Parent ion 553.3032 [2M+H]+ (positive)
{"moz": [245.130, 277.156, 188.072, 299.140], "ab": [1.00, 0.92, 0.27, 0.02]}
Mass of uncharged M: 276.1474. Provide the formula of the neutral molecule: C15H20N2O3. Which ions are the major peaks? 277.156 C15H21N2O3+, 245.130 C14H17N2O2+, 188.072 C11H10NO2+. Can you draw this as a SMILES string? CCN1CC(C(=O)Nc2ccccc2COC)CC1=O. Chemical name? 1-ethyl-N-[2-(methoxymethyl)phenyl]-5-oxopyrrolidine-3-carboxamide. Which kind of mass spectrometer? Bruker timsTOF Pro 2. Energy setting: 20 eV. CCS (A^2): 228.2.
